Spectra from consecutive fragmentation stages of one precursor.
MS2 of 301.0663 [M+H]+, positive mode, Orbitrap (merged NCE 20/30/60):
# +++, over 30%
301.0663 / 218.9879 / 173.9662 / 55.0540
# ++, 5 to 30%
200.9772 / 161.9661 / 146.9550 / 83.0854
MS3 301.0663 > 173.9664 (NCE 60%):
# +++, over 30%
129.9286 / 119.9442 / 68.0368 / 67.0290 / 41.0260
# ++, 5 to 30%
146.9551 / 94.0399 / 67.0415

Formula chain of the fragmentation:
C11H18BrN4O+ -(C7H13NO)-> C4H5BrN3+
1. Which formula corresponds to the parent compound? C11H17BrN4O
2. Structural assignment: Nc1nn(CC(=O)NC2CCCCC2)cc1Br
